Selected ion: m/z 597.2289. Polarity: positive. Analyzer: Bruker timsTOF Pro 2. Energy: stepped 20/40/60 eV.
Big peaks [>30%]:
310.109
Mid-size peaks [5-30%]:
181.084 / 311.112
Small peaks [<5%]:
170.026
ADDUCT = [2M+Na]+
FORMULA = C13H21NO4S
FRAGMENTS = 310.109 C13H21NNaO4S+
NAME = 3-[3-(oxan-2-yl)propanamido]thiolane-3-carboxylic acid
SMILES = O=C(CCC1CCCCO1)NC1(C(=O)O)CCSC1
